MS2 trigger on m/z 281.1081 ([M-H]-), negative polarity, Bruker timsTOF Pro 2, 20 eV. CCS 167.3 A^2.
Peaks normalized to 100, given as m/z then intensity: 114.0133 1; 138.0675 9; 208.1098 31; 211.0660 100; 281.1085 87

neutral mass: 282.1150
formula: C12H18N4O2S
rdbe: 6
groups: amide, pyrrolidine
smiles: CCCC(=O)N1CCCC1C(=O)Nc1nc(C)ns1
